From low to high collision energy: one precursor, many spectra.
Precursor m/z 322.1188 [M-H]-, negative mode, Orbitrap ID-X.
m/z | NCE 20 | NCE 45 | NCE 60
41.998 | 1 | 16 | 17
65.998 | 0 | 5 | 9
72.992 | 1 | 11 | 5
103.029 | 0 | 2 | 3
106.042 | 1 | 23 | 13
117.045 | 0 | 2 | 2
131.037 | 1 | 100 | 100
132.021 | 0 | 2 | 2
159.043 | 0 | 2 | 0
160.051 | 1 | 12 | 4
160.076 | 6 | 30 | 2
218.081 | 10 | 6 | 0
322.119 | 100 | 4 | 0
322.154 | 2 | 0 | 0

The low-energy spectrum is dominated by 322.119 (C18H16N3O3-), the high-energy spectrum by 131.037 (C8H5NO-).
Assign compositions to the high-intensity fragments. 160.076 C10H10NO-, 160.051 C8H6N3O-, 131.037 C8H5NO-, 41.998 CNO-
Formula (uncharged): C18H17N3O3
Which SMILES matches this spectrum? CCOc1ccc(CC(=O)Nc2cc(-c3cccnc3)no2)cc1
State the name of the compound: 2-(4-ETHOXYPHENYL)-N-[3-(PYRIDIN-3-YL)-1,2-OXAZOL-5-YL]ACETAMIDE
